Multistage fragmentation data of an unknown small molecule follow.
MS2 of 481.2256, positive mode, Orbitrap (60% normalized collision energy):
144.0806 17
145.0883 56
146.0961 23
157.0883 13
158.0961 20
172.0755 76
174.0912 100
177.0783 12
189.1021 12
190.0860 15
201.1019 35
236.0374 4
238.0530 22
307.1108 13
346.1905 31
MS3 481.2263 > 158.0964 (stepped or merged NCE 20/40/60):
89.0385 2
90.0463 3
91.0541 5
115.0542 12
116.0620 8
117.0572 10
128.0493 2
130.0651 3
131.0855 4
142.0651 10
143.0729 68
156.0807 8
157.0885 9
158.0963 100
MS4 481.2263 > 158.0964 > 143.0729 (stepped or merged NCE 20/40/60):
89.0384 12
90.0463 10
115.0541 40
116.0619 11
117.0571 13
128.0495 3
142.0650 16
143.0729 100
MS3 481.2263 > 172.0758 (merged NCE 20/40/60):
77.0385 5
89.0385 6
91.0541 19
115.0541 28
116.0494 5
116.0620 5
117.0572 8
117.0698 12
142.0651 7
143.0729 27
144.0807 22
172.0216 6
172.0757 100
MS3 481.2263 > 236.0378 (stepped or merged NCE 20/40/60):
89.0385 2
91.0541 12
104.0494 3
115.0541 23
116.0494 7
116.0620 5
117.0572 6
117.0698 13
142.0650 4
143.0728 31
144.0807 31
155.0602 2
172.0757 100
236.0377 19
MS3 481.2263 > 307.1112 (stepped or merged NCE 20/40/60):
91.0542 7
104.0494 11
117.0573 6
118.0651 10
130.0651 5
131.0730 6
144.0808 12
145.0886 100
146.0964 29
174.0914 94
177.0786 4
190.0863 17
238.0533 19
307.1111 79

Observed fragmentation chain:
C26H33N4O3S+ -(C15H21N3O3S)-> C11H12N+ -(CH3)-> C10H9N+
C26H33N4O3S+ -(C15H23N3O2S)-> C11H10NO+
C26H33N4O3S+ -(C15H23N3)-> C11H10NO3S+
C26H33N4O3S+ -(C11H14N2)-> C15H19N2O3S+
{"adduct": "[M+H]+", "formula": "C26H32N4O3S", "smiles": "Cc1ccc2[nH]cc(CCNC(=O)c3ccc(N4CCCC4)c(S(=O)(=O)N4CCCC4)c3)c2c1", "name": "N-[2-(5-METHYL-1H-INDOL-3-YL)ETHYL]-4-(PYRROLIDIN-1-YL)-3-(PYRROLIDINE-1-SULFONYL)BENZAMIDE"}
